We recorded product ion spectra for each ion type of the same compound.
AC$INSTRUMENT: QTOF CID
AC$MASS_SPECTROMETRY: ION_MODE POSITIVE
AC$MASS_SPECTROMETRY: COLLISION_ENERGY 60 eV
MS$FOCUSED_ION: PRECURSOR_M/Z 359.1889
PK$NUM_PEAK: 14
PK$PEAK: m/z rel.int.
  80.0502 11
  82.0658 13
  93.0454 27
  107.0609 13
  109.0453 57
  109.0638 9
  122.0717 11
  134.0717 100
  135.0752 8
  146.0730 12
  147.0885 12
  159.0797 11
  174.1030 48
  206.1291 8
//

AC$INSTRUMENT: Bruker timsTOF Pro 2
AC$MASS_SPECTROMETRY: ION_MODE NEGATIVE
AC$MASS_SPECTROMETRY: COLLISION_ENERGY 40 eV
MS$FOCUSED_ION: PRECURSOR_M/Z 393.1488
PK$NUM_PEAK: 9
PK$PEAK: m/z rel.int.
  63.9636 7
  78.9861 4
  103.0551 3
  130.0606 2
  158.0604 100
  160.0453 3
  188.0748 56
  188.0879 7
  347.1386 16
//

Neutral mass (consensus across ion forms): 358.1816 from 359.1889 as [M+H]+; 358.1794 from 393.1488 as [M+Cl]-
Question: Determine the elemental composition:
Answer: C19H23FN4O2
Question: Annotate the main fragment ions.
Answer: from the [M+H]+ precursor, 174.1030 C10H12N3+; 134.0717 C7H8N3+; 109.0453 C7H6F+; 107.0609 C6H7N2+; 82.0658 C5H8N+
Question: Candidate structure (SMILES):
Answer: C1C(OC)CC(CNC(=O)Cc2ccccc2F)N1c1cc(C)ncn1
Question: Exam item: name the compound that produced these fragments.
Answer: 2-(2-fluorophenyl)-N-{[(2S,4S)-4-methoxy-1-(6-methylpyrimidin-4-yl)pyrrolidin-2-yl]methyl}acetamide
